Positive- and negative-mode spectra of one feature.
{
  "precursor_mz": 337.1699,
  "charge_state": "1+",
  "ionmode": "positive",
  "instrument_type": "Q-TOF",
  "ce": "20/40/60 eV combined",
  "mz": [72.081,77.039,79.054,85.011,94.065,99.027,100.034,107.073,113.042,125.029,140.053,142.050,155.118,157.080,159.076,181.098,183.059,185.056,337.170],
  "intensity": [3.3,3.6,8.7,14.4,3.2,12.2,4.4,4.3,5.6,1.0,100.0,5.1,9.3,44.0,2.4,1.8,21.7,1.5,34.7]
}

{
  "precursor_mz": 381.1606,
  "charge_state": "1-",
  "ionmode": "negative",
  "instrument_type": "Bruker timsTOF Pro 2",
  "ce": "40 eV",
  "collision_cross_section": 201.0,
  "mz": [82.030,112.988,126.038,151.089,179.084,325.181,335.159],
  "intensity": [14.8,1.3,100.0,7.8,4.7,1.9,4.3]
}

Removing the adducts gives 336.1626 from 337.1699 as [M+H]+; 336.1624 from 381.1606 as [M+HCOO]-.
Provide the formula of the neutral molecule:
C16H24N4O2S
Exercise: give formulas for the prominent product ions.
from the [M+HCOO]- precursor, 179.084 C9H11N2O2-, 126.038 C6H8NS-, 82.030 C4H4NO-
Structure, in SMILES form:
CC(C)c1csc(CNC(=O)NCC2CC(=O)N(C3CC3)C2)n1
